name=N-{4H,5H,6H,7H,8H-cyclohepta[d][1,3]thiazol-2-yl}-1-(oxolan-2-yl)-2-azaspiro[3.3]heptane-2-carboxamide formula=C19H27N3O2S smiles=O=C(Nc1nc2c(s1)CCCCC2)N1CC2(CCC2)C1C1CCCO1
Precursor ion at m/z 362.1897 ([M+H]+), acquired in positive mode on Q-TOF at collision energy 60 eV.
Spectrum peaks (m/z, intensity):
strong (>30%): 195.060 [C9H11N2OS+]
medium (5-30%): 169.081 [C8H13N2S+] 93.071 [C7H9+] 81.071 [C6H9+] 138.998 [C5H3N2OS+] 91.055 [C7H7+] 79.055 [C6H7+] 77.039 [C6H5+] 109.066 [C7H9O+]
weak (<5%): 97.066 [C6H9O+] 105.071 [C8H9+] 122.097 [C8H12N+]
CCS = 188.9
